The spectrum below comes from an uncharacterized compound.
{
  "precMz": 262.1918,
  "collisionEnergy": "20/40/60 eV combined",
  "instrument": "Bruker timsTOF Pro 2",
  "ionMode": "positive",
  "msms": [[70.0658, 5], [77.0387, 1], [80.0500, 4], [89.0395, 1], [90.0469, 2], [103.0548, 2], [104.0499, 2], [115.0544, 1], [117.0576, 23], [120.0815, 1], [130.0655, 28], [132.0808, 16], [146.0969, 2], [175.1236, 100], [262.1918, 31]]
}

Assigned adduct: [M+H]+. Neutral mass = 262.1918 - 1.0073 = 261.1845 Da.
Even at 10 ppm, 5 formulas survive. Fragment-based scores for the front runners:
C15H23N3O +1.6 ppm, 97%
C13H28NO2P -4.8 ppm, 2%
C8H20FN9 +7.5 ppm, 92%
The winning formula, C15H23N3O, shows a +1.6 ppm deviation and RDBE 6.
What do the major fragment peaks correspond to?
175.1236 C11H15N2+, loss of C4H9NO
132.0808 C9H10N+, loss of C6H14N2O
130.0655 C9H8N+, loss of C6H16N2O
117.0576 C8H7N+, loss of C7H17N2O
80.0500 C5H6N+, loss of C10H18N2O
70.0658 C4H8N+, loss of C11H16N2O
Thus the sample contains N-propyl-2-[4-(pyridin-4-yl)piperidin-1-yl]acetamide (C15H23N3O), drawn as CCCNC(=O)CN1CCC(c2ccncc2)CC1.
Other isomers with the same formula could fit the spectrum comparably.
